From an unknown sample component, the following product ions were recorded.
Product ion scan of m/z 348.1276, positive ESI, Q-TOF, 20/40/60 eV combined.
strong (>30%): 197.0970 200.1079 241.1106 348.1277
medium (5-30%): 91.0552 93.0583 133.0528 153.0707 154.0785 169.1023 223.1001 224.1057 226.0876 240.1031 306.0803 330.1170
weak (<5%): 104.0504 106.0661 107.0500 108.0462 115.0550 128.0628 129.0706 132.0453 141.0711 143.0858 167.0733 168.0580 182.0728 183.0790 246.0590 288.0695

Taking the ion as [M+H]+, the neutral mass is 348.1276 - 1.0073 = 347.1203 Da.
Even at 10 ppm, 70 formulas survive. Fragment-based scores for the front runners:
C18H19ClFN3O +0.7 ppm, 98%
C17H19FN3O2P +1.2 ppm, 98%
C16H15F2N5O2 +2.7 ppm, 99%
C18H21NO4S +3.4 ppm, 100%
Since C18H21NO4S explains more fragment intensity than any rival, it was chosen (+3.4 ppm, RDBE 9).
Top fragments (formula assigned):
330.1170 C18H20NO3S+, loss of water (H2O)
241.1106 C15H15NO2+, loss of C3H7O2S
240.1031 C15H14NO2+, loss of C3H8O2S
226.0876 C14H12NO2+, loss of C4H10O2S
224.1057 C15H14NO+, loss of C3H8O3S
200.1079 C13H14NO+, loss of C5H8O3S
154.0785 C12H10+, loss of C6H12NO4S
93.0583 C6H7N+, loss of C12H15O4S
91.0552 C7H7+, loss of C11H15NO4S
ID: c1(Oc2ccc(NC(=O)CS(=O)(=O)C(C)C)cc2)cccc(C)c1  FORMULA: C18H21NO4S
